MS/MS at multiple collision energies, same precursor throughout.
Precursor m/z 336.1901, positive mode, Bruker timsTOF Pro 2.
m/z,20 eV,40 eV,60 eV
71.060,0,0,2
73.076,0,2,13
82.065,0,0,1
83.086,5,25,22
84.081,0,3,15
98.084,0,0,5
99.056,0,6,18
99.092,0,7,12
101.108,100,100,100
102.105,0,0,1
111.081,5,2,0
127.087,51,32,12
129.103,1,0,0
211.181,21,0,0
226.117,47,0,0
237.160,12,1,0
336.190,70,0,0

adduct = [M+H]+
fragments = 237.160 C13H21N2O2+, 226.117 C8H15F3N3O+, 211.181 C12H23N2O+, 127.087 C6H11N2O+, 101.108 C5H13N2+, 99.092 C5H11N2+, 99.056 C4H7N2O+, 84.081 C5H10N+
formula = C15H24F3N3O2
name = 4-(2-cyclopentylacetyl)-N-(2,2,2-trifluoroethyl)-1,4-diazepane-1-carboxamide
smiles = C1CCCC1CC(=O)N1CCCN(C(=O)NCC(F)(F)F)CC1
